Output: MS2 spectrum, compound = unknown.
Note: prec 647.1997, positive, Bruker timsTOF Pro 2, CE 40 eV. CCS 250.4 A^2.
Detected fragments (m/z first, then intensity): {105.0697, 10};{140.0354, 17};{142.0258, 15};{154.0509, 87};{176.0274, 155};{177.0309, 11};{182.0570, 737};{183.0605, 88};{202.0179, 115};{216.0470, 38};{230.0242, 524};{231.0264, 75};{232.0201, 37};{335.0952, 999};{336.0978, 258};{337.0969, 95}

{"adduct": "[2M+Na]+", "formula": "C16H16N4OS", "smiles": "Cc1cccc(CS(=O)Cc2nnnn2-c2ccccc2)c1", "name": "5-{[(3-methylphenyl)methanesulfinyl]methyl}-1-phenyl-1H-1,2,3,4-tetrazole"}
